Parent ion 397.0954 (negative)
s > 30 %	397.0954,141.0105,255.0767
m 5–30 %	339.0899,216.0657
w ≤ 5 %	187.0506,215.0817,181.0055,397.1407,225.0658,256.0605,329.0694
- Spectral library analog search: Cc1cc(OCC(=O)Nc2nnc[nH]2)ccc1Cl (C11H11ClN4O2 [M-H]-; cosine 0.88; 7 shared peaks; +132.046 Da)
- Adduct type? [M-H]-
- Which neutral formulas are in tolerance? C21H19ClN2O4 (-1.7 ppm), C18H22O8S (-2.2 ppm), C16H22ClF3N2O2S (-4.0 ppm); 94 CHNOPSFCl formulas within 5 ppm
- Molecular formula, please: C21H19ClN2O4
- Structure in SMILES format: Cc1ccc(NC(=O)c2ccco2)cc1NC(=O)COc1ccc(Cl)cc1C
- Instrument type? Orbitrap ID-X
- CE: NCE 20
